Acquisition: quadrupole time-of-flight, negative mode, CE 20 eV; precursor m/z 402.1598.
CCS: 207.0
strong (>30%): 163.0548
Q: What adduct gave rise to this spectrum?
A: [M-H]-
Q: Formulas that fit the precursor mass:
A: C19H25N5O3S (-1.8 ppm), C19H31ClNO4P (-2.1 ppm), C9H23F6N9S (-7.6 ppm), C16H22N9O2P (+9.1 ppm); 113 CHNOPSFCl formulas within 10 ppm
Q: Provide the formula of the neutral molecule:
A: C19H25N5O3S
Q: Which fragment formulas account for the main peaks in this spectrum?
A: 163.0548 C5H11N2O2S-
Q: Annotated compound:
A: N-(3-cyclopropyl-4-methyl-1-phenyl-1H-pyrazol-5-yl)-4-sulfamoylpiperidine-1-carboxamide
Q: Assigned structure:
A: O=C(Nc1c(C)c(C2CC2)nn1-c1ccccc1)N1CCC(S(N)(=O)=O)CC1
